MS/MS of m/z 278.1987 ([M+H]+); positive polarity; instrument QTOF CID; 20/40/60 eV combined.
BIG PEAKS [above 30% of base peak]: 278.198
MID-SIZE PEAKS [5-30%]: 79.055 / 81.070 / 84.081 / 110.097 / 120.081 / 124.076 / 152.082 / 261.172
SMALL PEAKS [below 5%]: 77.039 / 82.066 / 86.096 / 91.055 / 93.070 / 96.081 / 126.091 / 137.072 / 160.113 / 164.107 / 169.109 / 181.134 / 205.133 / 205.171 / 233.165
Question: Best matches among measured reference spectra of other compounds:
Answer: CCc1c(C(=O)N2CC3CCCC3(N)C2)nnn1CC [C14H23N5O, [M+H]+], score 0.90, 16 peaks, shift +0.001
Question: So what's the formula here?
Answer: C14H23N5O
Question: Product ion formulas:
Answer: 152.082 C7H10N3O+; 110.097 C7H12N+; 84.081 C5H10N+
Question: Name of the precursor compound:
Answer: 6-(1,5-diethyl-1H-1,2,3-triazole-4-carbonyl)-6-azaspiro[3.4]octan-8-amine
Question: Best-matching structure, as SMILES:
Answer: c1(CC)c(C(=O)N2CC(N)C3(CCC3)C2)nnn1CC
